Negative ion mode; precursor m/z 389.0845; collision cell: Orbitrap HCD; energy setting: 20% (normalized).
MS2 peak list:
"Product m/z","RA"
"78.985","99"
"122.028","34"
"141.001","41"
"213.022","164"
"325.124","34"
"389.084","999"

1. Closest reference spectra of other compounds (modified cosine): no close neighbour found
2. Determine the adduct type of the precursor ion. [M-H]-
3. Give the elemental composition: C15H22N2O6S2
4. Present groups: ester, sulfonamide, benzene ring, piperidine
5. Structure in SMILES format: CCOC(=O)c1cccc(S(=O)(=O)N2CCCC(NS(C)(=O)=O)C2)c1
